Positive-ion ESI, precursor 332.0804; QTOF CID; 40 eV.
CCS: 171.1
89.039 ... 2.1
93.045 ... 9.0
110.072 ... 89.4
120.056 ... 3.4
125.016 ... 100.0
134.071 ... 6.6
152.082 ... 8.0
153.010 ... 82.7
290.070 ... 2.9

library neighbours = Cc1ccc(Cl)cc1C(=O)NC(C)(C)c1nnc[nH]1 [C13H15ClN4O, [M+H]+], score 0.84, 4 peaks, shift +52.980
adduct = [M+H]+
candidate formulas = C16H14ClN3O3 (+2.3 ppm), C11H19F2NO4S2 (+2.3 ppm), C11H14ClF4N3O2 (+6.2 ppm), C13H18ClN3O3S (-7.9 ppm), C8H15F2N5O5S (-9.3 ppm); 77 CHNOPSFCl formulas within 10 ppm
formula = C16H14ClN3O3
fragments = 153.010 C8H6ClO+, 125.016 C7H6Cl+, 110.072 C5H8N3+
diagnostic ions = 125.016 = chlorobenzyl
name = 5-chloro-N-(3-acetamidopyridin-2-yl)-2,3-dihydro-1-benzofuran-3-carboxamide
smiles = N(C(C)=O)c1cccnc1NC(=O)C1COc2ccc(Cl)cc21
